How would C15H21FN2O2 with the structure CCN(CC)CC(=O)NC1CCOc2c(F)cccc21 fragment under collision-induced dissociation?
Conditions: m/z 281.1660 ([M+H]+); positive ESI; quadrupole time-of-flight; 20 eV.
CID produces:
Product m/z	86.097	123.061	131.118	151.056	281.166
norm. int.	49.2	6.1	40.4	100.0	82.5
ion	C5H12N+	C8H8F+	C6H15N2O+	C9H8FO+	C15H22FN2O2+
CCS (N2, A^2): 170.3
